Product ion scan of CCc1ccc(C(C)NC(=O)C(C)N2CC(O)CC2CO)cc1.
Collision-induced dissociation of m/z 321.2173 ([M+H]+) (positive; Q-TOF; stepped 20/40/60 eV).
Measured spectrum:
91.055 3
105.071 23
126.092 3
133.102 42
144.103 100
189.124 10
321.218 39
